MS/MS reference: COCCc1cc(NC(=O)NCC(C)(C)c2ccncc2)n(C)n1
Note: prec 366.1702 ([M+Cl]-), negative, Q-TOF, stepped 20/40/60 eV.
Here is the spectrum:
139.075  27
152.084  2
154.098  74 [C7H12N3O-]
330.194  100 [C17H24N5O2-]
366.173  6
CCS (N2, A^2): 198.2
